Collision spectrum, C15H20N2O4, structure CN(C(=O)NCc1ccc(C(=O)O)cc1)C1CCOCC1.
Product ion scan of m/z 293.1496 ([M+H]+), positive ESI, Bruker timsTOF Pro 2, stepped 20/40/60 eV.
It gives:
67.0548|36[C5H7+] 77.0391|25[C6H5+] 85.0653|68[C5H9O+] 107.0495|147[C7H7O+] 116.1074|1000[C6H14NO+]
135.0443|140[C8H7O2+] 209.0924|72[C10H13N2O3+]
Ion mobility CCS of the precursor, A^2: 174.2
